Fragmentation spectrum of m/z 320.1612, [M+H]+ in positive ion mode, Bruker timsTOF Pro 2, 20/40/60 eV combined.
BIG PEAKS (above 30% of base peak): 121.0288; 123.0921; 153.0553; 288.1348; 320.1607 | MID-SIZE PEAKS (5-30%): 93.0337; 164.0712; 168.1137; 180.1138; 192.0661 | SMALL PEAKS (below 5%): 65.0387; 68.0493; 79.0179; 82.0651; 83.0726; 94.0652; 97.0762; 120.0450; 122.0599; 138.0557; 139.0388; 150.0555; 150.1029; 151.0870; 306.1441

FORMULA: C16H21N3O4
FRAGMENTS: 153.0553 C8H9O3+, 123.0921 C7H11N2+, 121.0288 C7H5O2+
GROUPS: ester; amide; methoxy; furan; pyrazole
SMILES: COC(=O)c1cc(CNC(=O)C(C)c2c(C)n[nH]c2C)oc1C
